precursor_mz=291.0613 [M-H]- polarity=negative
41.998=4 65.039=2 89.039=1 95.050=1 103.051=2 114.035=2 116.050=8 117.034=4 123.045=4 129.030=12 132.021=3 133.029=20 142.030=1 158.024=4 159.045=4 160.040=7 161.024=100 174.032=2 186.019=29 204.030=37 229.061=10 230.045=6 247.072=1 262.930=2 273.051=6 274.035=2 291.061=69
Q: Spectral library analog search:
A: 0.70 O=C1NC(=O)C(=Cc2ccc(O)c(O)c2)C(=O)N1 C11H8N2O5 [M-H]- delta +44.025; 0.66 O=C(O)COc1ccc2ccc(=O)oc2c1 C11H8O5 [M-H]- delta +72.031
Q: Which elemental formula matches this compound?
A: C13H12N2O6
Q: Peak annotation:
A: 204.030 C10H6NO4-; 186.019 C10H4NO3-; 161.024 C9H5O3-
Q: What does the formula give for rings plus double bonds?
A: 9
Q: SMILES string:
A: NC(CNC(=O)c1cc2ccc(O)cc2oc1=O)C(=O)O
Q: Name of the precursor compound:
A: HADA
Q: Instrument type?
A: Orbitrap ID-X
Q: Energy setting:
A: NCE 20/30/60 merged
